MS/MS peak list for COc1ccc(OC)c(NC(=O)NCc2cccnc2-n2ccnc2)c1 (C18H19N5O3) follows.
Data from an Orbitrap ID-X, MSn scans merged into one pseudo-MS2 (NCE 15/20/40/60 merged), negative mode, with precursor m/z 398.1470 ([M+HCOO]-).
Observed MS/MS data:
Product m/z,I
352.1411,30
284.1036,4
199.0621,80
172.0519,5
152.0715,18
144.0569,100
137.0484,30
122.0249,46
117.0460,11
94.0299,9
93.0459,76
67.0301,45
66.0349,5
50.0035,21
44.9979,13
41.9984,18
